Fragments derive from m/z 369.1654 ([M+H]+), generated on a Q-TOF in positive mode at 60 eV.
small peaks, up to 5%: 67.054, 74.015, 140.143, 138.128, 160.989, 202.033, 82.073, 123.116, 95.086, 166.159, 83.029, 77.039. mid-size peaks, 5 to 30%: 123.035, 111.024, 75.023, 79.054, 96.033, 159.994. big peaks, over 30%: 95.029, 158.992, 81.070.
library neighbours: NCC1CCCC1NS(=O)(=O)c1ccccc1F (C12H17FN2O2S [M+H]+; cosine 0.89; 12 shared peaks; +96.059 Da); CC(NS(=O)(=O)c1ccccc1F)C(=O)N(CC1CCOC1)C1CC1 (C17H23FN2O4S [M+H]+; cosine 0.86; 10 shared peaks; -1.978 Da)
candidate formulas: C10H24N8O5S (-2.5 ppm), C18H25FN2O3S (+3.1 ppm), C18H20N6O3 (-4.3 ppm), C15H29FN2O3S2 (-6.1 ppm); 79 CHNOPSFCl formulas within 10 ppm
formula: C18H25FN2O3S
precursor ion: C18H26FN2O3S+
smiles: CC(NS(=O)(=O)c1ccccc1F)C(=O)N1C(C)CC2CCCCC21
